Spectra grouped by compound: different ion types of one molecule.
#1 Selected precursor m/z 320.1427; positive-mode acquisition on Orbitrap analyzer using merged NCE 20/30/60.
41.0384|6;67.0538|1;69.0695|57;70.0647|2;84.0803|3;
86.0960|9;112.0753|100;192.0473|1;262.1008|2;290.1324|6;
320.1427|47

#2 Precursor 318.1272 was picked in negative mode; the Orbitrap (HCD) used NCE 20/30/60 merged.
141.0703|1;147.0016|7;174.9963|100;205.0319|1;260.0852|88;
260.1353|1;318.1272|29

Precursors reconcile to 319.1354 from 320.1427 as [M+H]+; 319.1345 from 318.1272 as [M-H]-.
Neutral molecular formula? C16H21N3O2S. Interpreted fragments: from the [M+H]+ precursor, 290.1324 C15H20N3OS+; 112.0753 C6H10NO+; 86.0960 C5H12N+; 69.0695 C5H9+; 41.0384 C3H5+. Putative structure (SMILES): CC1(C)Cc2c(sc(NC(=O)N3CCCCC3)c2C#N)CO1.
